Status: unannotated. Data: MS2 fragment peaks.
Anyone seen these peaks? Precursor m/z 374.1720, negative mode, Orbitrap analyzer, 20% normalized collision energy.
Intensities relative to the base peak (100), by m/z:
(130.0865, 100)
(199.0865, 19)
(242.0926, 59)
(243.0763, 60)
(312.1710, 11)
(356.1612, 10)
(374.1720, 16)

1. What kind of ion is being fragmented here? [M-H]-
2. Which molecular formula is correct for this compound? C19H25N3O5
3. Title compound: EiM07-17670
4. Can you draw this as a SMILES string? CC(C)CC(NC(=O)C(C(C)C)n1c(=O)[nH]c2ccccc2c1=O)C(=O)O
